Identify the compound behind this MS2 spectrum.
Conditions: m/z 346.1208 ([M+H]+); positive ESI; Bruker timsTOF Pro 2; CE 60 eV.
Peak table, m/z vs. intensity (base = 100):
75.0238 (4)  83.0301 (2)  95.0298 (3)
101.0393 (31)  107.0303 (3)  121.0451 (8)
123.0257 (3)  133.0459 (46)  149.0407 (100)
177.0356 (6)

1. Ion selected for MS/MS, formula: C17H17FN3O4+
2. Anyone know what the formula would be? C17H16FN3O4
3. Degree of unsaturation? 11
4. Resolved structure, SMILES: Cc1noc(C2CC(O)CN2C(=O)C2=Cc3cc(F)ccc3OC2)n1
5. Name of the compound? (3R,5R)-1-(6-fluoro-2H-chromene-3-carbonyl)-5-(3-methyl-1,2,4-oxadiazol-5-yl)pyrrolidin-3-ol
